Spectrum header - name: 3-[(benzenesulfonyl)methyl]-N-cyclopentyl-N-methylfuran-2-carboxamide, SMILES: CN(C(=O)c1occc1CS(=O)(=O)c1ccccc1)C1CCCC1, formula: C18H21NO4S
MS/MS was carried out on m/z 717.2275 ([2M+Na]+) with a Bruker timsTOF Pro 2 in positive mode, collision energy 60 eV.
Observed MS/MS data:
s > 30 %: [370.109 [C18H21NNaO4S+]]
m 5–30 %: [120.079 [C6H11NNa+] 206.118 [C12H16NO2+]]
w ≤ 5 %: [138.056 [C7H8NO2+] 244.094]
Collision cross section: 265.3
